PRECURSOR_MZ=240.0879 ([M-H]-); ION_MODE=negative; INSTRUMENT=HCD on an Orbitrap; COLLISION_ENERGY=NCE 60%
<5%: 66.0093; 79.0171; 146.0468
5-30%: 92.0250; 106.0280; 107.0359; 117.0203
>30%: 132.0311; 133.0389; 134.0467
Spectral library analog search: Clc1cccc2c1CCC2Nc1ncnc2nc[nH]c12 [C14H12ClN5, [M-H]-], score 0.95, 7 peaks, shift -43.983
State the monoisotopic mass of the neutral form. 241.0964
Possible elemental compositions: C12H19NS2 (-3.0 ppm), C8H16FNO6 (-4.1 ppm), C6H16ClN5O3 (+4.2 ppm), C12H11N5O (-4.9 ppm); 7 CHNOPSFCl formulas within 5 ppm
Anyone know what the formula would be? C12H11N5O
Can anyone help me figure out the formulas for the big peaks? 134.0467 C5H4N5-; 133.0389 C5H3N5-; 132.0311 C5H2N5-; 117.0203 C5HN4-
SMILES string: Oc1cccc(CNc2ncnc3nc[nH]c23)c1
